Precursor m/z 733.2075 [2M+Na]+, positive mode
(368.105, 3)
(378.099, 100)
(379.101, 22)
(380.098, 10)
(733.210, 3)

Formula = C16H21NO6S
Rdbe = 7
Smiles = CC1OCCN(S(=O)(=O)c2cccc3c2OC(C)(C)C3)C1C(=O)O
Instrument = Bruker timsTOF Pro 2
Collision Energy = 20/40/60 eV combined
Ccs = 258.2
